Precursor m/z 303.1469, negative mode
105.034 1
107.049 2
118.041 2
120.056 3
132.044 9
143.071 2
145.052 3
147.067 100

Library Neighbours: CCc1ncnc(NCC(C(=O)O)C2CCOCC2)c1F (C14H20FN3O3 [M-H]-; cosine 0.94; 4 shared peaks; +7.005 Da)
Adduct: [M-H]-
Neutral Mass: 304.1535
Formula: C15H20N4O3
Smiles: Cc1cc2c(NCC(C(=O)O)C3CCOCC3)nccn2n1
Name: 3-({2-methylpyrazolo[1,5-a]pyrazin-4-yl}amino)-2-(oxan-4-yl)propanoic acid
Instrument: Bruker timsTOF Pro 2
Collision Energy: 40 eV
Ccs: 176.8
